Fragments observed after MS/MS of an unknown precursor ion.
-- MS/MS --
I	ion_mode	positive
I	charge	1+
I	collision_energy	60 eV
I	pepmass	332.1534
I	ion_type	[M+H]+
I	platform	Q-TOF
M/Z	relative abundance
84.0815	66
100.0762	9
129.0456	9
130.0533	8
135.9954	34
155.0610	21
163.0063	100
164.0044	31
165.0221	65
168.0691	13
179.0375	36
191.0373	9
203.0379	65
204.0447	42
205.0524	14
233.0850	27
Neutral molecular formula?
C18H22ClN3O
Deduced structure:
C1CC(CN2CCCCC2=O)CCN1c1ccc(C#N)c(Cl)c1
Which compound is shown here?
2-chloro-4-{4-[(2-oxopiperidin-1-yl)methyl]piperidin-1-yl}benzonitrile
